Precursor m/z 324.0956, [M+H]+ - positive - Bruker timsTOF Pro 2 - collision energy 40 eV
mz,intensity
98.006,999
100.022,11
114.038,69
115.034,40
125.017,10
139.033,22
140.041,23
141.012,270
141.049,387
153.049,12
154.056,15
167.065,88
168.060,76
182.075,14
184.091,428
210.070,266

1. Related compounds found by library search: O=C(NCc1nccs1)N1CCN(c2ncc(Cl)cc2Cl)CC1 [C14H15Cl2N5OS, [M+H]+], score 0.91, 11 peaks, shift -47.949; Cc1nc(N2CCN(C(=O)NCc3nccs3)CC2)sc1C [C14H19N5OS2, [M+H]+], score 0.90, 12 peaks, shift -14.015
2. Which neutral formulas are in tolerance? C13H17N5OS2 (+2.7 ppm), C10H21ClF2NO4P (+5.7 ppm), C15H15F2N3OS (-6.4 ppm), C21H10FN3 (+7.6 ppm), C10H13N9O2S (-9.2 ppm); 67 CHNOPSFCl formulas within 10 ppm
3. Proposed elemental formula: C13H17N5OS2
4. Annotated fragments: 184.091 C8H14N3S+; 141.049 C6H9N2S+; 98.006 C4H4NS+
5. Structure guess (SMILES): s1ccnc1CNC(=O)N1CCN(c2nc(C)cs2)CC1
